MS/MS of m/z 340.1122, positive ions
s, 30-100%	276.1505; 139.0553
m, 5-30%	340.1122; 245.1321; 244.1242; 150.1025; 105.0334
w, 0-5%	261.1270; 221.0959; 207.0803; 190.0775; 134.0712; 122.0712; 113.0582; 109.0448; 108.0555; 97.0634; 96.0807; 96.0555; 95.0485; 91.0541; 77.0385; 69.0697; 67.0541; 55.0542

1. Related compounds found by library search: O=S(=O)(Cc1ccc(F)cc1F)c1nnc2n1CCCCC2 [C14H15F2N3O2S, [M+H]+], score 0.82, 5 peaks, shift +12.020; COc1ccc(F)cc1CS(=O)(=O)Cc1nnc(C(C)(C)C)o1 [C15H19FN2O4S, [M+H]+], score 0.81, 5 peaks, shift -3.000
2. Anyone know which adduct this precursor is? [M+H]+
3. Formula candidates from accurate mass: C15H18FN3O3S (-1.1 ppm), C16H11F2N7 (+1.5 ppm), C23H14FNO (-3.0 ppm); 38 CHNOPSFCl formulas within 5 ppm
4. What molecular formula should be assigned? C15H18FN3O3S
5. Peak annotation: 139.0553 C8H8FO+; 105.0334 C7H5O+; 96.0555 C4H6N3+
6. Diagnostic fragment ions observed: 77.0385 = phenyl
7. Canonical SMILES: COc1ccc(CS(=O)(=O)c2nnc3n2CCCCC3)cc1F
8. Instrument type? Orbitrap ID-X
9. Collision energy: NCE 15/20/60 merged
